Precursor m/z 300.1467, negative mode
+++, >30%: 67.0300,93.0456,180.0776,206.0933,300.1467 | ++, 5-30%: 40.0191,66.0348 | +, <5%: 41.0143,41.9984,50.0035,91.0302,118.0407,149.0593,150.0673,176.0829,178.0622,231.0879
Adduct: [M-H]-. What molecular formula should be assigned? C15H19N5O2. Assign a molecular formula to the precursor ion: C15H18N5O2-. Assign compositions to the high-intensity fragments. 180.0776 C8H10N3O2-, 93.0456 C5H5N2-, 67.0300 C3H3N2-. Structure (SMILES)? COCc1cc(=O)nc(N2CCN(c3ccccn3)CC2)[nH]1. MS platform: Orbitrap ID-X, MSn scans merged into one pseudo-MS2. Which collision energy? stepped or merged NCE 20/40/45/60.
